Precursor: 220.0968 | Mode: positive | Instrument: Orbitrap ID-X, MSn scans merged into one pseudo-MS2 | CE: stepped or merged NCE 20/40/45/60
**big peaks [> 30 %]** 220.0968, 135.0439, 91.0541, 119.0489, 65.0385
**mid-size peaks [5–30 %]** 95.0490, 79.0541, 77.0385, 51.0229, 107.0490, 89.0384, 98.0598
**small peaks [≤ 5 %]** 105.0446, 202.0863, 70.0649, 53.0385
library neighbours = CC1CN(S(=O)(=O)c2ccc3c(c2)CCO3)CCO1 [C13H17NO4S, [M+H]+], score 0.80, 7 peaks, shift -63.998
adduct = [M+H]+
neutral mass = 219.0895
formula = C12H13NO3
diagnostic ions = 91.0541 = benzyl/tropylium; 77.0385 = phenyl; 70.0649 = pyrrolinium (proline/pyrrolidine immonium)
rdbe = 7
smiles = O=C(O)c1cccc(CN2CCCC2=O)c1
